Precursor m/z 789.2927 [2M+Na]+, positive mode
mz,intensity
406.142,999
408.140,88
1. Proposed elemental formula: C17H25N3O5S
2. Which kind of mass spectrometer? Bruker timsTOF Pro 2
3. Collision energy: 20 eV
4. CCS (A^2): 269.1
